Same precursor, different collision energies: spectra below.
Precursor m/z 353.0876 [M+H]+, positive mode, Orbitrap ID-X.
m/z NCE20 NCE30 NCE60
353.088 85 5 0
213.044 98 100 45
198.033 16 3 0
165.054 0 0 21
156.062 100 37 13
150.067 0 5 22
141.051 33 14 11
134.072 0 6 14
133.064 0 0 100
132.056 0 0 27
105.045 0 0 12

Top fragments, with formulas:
213.044 C7H9N4O2S+, 198.033 C7H8N3O2S+, 156.062 C8H8F2N+, 141.051 C8H7F2+, 132.056 C7H6N3+
What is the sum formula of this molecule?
C15H14F2N4O2S
Resolved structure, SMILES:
CC(NS(=O)(=O)c1cnc2c(cnn2C)c1)c1c(F)cccc1F
